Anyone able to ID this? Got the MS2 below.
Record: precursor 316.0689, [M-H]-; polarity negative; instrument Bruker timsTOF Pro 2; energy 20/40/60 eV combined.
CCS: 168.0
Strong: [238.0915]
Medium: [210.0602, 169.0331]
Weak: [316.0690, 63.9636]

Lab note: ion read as [M-H]-, so M = 316.0689 + 1.0073 = 317.0762 Da.
Against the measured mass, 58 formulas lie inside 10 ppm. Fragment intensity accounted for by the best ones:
C12H17FN3O2PS -0.4 ppm, 100%
C11H13F2N5O2S +1.2 ppm, 100%
C13H19NO4S2 +2.0 ppm, 100%
C10H15ClF3N3O3 +2.4 ppm, 98%
C10H17F2NO6S +5.4 ppm, 100%
Coverage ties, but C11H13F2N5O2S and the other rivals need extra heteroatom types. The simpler C13H19NO4S2 is right (+2.0 ppm; RDBE 5).
Product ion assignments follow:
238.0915 C12H16NO2S-, loss of CH2O2S
210.0602 C10H12NO2S-, loss of C3H6O2S
169.0331 C8H9O2S-, loss of C5H9NO2S
63.9636 O2S-, loss of C13H18NO2S
Fragment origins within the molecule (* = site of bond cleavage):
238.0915 *C(NS(=O)(=O)c1ccccc1CC)C(*)(C)C
210.0602 *CC(*)NS(=O)(=O)c1ccccc1CC
169.0331 *S(=O)(=O)c1ccccc1CC
The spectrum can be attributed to N-[(3S)-2,2-dimethyl-1,1-dioxo-1lambda6-thietan-3-yl]-2-ethylbenzene-1-sulfonamide, C13H19NO4S2, CCc1ccccc1S(=O)(=O)NC1CS(=O)(=O)C1(C)C.
